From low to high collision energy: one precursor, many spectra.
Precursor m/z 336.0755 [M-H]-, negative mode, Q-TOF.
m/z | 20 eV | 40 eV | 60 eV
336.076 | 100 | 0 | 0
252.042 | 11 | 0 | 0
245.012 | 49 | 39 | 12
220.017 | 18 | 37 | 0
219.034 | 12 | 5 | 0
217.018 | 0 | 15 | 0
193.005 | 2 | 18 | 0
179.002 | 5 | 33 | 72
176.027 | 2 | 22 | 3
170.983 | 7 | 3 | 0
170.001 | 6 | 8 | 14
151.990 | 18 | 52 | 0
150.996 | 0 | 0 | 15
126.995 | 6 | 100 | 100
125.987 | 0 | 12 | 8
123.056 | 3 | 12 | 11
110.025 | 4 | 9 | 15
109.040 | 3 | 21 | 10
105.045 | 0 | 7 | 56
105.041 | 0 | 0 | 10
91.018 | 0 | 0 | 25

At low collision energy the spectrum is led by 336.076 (C15H15ClN3O4-); at high energy, 126.995 (C6H4ClO-) takes over.
fragments: 252.042 C12H11ClNO3-, 245.012 C12H6ClN2O2-, 220.017 C11H7ClNO2-, 193.005 C10H6ClO2-, 176.027 C10H7ClN-, 170.001 C7H5ClNO2-, 151.990 C7H3ClNO-, 150.996 C8H4ClO-
formula: C15H16ClN3O4
smiles: COC1CC(c2nc(C)no2)N(C(=O)c2ccc(Cl)cc2O)C1
